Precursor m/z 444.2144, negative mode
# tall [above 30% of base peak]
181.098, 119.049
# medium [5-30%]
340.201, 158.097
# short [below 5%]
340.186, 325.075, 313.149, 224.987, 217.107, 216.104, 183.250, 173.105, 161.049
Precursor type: [M+HCOO]-
Calculate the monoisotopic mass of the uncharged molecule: 399.2158
Formula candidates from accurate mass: C15H29N9O2S (-0.7 ppm), C22H29N3O4 (+1.0 ppm), C12H30FN9O3S (-3.6 ppm), C14H34ClN7O2S (-5.3 ppm), C23H27F2N3O (+10.0 ppm); 65 CHNOPSFCl formulas within 10 ppm
What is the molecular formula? C22H29N3O4
Precursor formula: C23H30N3O6-
Annotated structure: C1CC1NC(=O)COc1ccc(C(C)NC(=O)N2CC3CC4CC3C2C4O)cc1
MS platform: Bruker timsTOF Pro 2
CE: 40 eV
CCS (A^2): 215.8
